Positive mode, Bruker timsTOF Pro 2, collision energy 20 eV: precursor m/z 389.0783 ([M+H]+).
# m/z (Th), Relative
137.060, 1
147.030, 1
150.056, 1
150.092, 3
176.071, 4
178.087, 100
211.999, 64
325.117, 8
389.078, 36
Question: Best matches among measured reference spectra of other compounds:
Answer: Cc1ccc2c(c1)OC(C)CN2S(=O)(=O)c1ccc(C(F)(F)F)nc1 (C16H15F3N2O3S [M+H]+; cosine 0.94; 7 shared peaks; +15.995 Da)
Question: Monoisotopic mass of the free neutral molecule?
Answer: 388.0705
Question: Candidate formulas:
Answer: C16H15F3N2O4S (+1.4 ppm), C14H18ClN4O5P (+1.8 ppm), C14H26ClO4PS2 (+3.0 ppm), C21H21ClOS2 (-3.1 ppm); 211 CHNOPSFCl formulas within 10 ppm
Question: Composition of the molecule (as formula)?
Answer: C16H15F3N2O4S
Question: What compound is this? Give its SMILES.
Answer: COc1ccc2c(c1)N(S(=O)(=O)c1ccc(C(F)(F)F)nc1)CC(C)O2
